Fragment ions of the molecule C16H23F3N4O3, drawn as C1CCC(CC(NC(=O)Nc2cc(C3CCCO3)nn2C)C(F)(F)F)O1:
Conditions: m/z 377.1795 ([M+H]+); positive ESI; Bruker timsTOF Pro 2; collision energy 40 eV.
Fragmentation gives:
less abundant [5 to 30%] at m/z 133.076 [C8H9N2+] / 135.056 / 136.051 / 150.103 / 164.082 [C8H10N3O+] / 168.114 [C8H14N3O+].
abundant [over 30%] at m/z 176.082 [C9H10N3O+] / 194.093.
